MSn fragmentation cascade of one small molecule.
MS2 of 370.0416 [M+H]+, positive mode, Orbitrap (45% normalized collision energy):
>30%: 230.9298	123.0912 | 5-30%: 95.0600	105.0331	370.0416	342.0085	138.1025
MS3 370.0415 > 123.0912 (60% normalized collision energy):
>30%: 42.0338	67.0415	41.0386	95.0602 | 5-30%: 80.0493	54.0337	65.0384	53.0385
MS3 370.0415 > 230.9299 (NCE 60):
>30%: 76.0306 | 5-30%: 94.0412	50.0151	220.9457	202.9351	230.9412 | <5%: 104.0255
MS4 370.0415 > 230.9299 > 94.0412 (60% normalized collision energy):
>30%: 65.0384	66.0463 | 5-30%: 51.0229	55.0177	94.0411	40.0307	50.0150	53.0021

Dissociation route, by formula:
C14H17IN3O+ -(C7H6INO)-> C7H11N2+
C14H17IN3O+ -(C7H13N3)-> C7H4IO+
Question: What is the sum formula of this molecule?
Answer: C14H16IN3O
Question: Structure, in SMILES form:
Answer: CCn1nc(C)c(NC(=O)c2cccc(I)c2)c1C
